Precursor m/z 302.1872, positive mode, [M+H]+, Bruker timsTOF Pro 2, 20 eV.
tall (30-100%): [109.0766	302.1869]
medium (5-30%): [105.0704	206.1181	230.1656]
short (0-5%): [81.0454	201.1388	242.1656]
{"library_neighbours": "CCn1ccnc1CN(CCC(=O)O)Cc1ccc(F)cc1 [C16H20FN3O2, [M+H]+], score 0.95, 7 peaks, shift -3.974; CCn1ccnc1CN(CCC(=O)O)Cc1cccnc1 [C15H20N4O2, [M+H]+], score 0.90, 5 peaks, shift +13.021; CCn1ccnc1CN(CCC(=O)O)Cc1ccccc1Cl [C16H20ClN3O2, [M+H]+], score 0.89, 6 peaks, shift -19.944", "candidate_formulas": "C15H28NO3P (-2.5 ppm), C17H23N3O2 (+3.0 ppm), C10H20FN9O (+8.1 ppm); 16 CHNOPSFCl formulas within 10 ppm", "formula": "C17H23N3O2", "smiles": "CCn1ccnc1CN(CCC(=O)O)Cc1cccc(C)c1"}
